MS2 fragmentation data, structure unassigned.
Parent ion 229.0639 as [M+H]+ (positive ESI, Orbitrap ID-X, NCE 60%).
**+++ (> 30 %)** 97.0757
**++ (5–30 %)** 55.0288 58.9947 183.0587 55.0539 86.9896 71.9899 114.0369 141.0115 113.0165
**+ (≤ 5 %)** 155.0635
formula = C9H12N2O3S
smiles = O=C(O)CC1SC(N2CCCC2)=NC1=O
